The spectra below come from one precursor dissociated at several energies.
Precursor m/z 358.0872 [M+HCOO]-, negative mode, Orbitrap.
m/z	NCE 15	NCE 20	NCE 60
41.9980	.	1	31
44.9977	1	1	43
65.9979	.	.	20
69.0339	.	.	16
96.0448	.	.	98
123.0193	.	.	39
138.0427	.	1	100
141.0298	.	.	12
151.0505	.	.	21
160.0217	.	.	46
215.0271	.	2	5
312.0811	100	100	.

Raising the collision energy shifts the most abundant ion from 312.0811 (C16H14N3O2S-) to 138.0427 (C6H6N2O2-).
Fragments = 312.0811 C16H14N3O2S-; 160.0217 C9H6NS-; 151.0505 C7H7N2O2-; 138.0427 C6H6N2O2-; 123.0193 C5H3N2O2-; 96.0448 C5H6NO-; 41.9980 CNO-
Formula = C16H15N3O2S
Smiles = C(=O)(NCc1ccnc(-c2cccs2)c1)c1c(C)noc1C
